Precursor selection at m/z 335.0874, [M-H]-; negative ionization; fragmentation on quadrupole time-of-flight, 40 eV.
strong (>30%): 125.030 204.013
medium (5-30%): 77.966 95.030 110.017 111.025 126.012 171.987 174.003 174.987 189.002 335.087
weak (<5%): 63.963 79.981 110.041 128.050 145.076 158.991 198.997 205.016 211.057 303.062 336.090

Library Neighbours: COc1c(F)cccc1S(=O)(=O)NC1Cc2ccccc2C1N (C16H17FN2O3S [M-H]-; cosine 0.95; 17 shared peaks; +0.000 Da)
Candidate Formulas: C8H19ClF2N6O2S (0.0 ppm), C16H17FN2O3S (+0.8 ppm), C11H20F4N2OS2 (-1.9 ppm), C11H21ClN6S2 (-3.2 ppm); 92 CHNOPSFCl formulas within 10 ppm
Formula: C16H17FN2O3S
Precursor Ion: C16H16FN2O3S-
Groups: methoxy, primary amine, sulfonamide, benzene ring, aryl fluoride
Smiles: S(=O)(=O)(NC1Cc2ccccc2C1N)c1ccc(F)cc1OC
